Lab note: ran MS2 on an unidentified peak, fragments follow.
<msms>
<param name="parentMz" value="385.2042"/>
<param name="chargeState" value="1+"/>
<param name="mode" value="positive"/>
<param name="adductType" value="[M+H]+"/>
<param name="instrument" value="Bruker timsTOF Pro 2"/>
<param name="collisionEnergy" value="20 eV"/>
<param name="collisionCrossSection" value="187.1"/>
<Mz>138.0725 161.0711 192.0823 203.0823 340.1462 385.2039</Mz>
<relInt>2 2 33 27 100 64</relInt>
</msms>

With [M+H]+ as the ion type, we get M = 385.2042 - 1.0073 = 384.1969.
Taking C21H25FN4O2 from the 68 candidates at 10 ppm (+2.0 ppm error, RDBE 11).
Proposed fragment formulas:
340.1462 C19H19FN3O2+, loss of dimethylamine or ethylamine (C2H7N)
203.0823 C11H11N2O2+, loss of C10H15FN2
192.0823 C11H11FNO+, loss of C10H15N3O
Candidate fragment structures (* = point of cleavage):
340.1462 *C(CNC(=O)CCn1c(=O)n(C)c2ccccc21)c1cccc(F)c1
203.0823 *C(=O)CCn1c(=O)n(C)c2ccccc21
192.0823 *CCC(=O)NCC(*)c1cccc(F)c1
Note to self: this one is CN(C)C(CNC(=O)CCn1c(=O)n(C)c2ccccc21)c1cccc(F)c1, C21H25FN4O2.
